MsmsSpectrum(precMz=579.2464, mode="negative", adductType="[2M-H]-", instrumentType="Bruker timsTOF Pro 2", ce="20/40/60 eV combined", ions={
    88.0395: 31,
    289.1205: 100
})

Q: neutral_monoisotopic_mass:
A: 290.1267
Q: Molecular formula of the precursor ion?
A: C30H35N4O8-
Q: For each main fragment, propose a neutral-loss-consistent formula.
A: 289.1205 C15H17N2O4-; 88.0395 C3H6NO2-
Q: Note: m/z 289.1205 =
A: C15H17N2O4-
Q: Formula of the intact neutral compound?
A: C15H18N2O4
Q: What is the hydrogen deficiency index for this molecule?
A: 8
Q: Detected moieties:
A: carboxylic acid; amide; lactam; benzene ring
Q: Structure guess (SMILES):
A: CC(NC(=O)Cc1ccc(N2CCCC2=O)cc1)C(=O)O
